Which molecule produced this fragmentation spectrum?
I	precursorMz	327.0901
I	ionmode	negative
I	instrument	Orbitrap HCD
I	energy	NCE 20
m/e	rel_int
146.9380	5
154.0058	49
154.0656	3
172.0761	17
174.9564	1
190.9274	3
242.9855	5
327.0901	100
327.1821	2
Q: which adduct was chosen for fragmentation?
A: [M-H]-
Q: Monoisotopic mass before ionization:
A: 328.0979
Q: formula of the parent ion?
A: C18H16ClN2O2-
Q: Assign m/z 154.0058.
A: C7H5ClNO-
Q: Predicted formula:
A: C18H17ClN2O2
Q: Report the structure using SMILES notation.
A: O=C(NC(CO)Cc1c[nH]c2ccccc12)c1ccc(Cl)cc1
